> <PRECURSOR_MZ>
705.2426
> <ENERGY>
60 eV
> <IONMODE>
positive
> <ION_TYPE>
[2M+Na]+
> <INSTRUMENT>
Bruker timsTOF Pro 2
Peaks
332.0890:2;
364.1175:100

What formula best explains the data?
C19H19NO5
What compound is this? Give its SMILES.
COC(=O)C(c1ccccc1)N(C)C(=O)c1cccc2c1OCCO2
